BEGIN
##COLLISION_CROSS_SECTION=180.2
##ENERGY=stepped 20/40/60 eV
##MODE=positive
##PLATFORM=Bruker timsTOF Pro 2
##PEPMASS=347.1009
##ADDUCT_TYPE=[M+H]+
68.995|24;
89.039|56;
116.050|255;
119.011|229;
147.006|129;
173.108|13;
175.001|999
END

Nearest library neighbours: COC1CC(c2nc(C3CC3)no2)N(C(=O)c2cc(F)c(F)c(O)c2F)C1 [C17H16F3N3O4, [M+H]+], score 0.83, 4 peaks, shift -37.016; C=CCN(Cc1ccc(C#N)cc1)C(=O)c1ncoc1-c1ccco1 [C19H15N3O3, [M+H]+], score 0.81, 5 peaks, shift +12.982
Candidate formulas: C13H11FN8O3 (-0.6 ppm), C18H13F3N2O2 (+2.1 ppm), C10H18ClF3N6S (-5.2 ppm), C13H19F4O4P (-6.0 ppm), C11H18F3N2O5P (+8.9 ppm); 102 CHNOPSFCl formulas within 10 ppm
Which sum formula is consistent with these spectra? C18H13F3N2O2
Identify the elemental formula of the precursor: C18H14F3N2O2+
Fragment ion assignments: 175.001 C7H2F3O2+, 147.006 C6H2F3O+, 119.011 C5H2F3+, 116.050 C8H6N+, 89.039 C7H5+
Write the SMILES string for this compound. N#Cc1ccc(CN(C(=O)c2cc(F)c(F)c(O)c2F)C2CC2)cc1
